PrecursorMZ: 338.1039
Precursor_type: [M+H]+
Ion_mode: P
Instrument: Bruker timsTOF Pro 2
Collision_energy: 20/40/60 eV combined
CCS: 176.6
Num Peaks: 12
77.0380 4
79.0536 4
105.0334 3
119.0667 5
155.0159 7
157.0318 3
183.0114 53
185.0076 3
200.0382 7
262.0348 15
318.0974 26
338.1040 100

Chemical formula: C14H18F3NO3S
Groups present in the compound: amide; benzene ring; trifluoromethyl
SMILES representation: CC(C)(C)C(NC(=O)c1cccc(S(C)(=O)=O)c1)C(F)(F)F
